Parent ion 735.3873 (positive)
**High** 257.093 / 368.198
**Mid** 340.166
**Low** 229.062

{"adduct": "[2M+H]+", "formula": "C21H25N3O3", "fragments": "368.198 C21H26N3O3+, 340.166 C19H22N3O3+, 257.093 C14H13N2O3+, 229.062 C12H9N2O3+", "smiles": "CCOC(=O)c1cnn(-c2ccc(C(=O)N3CCCC4(CC4)C3)cc2)c1C", "name": "ethyl 1-(4-{5-azaspiro[2.5]octane-5-carbonyl}phenyl)-5-methyl-1H-pyrazole-4-carboxylate", "instrument": "Bruker timsTOF Pro 2", "collision_energy": "60 eV", "ccs": "285.8"}
